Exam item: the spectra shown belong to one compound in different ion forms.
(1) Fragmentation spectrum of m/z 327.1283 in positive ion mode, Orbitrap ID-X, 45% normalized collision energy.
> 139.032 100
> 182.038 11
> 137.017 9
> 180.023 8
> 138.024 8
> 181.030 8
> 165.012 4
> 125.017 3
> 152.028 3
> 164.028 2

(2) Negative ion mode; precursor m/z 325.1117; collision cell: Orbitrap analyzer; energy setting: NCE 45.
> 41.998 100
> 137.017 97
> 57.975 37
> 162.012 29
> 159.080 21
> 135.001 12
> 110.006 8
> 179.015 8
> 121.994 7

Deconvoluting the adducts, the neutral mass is 326.1210 from 327.1283 as [M+H]+; 326.1190 from 325.1117 as [M-H]-.
Q: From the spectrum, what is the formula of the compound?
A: C17H18N4OS
Q: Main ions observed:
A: from the [M-H]- precursor, 179.015 C7H5N3OS-; 162.012 C7H4N3S-; 137.017 C6H5N2S-; 135.001 C6H3N2S-; 41.998 CNO-
Q: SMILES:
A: c1cn2c(C(=O)NN=Cc3ccc(C(C)C)cc3)c(C)nc2s1
